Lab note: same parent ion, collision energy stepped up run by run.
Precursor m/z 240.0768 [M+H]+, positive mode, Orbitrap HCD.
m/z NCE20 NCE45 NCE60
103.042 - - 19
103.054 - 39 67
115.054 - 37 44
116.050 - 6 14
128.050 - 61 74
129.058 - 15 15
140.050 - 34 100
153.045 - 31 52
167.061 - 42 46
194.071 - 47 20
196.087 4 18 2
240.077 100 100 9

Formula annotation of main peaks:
196.087 C12H10N3+; 194.071 C12H8N3+
Which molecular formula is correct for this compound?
C13H9N3O2
Identify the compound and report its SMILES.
O=C(O)c1cc2nccc(-c3ccccc3)n2n1
Compound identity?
7-phenylpyrazolo[1,5-a]pyrimidine-2-carboxylic acid
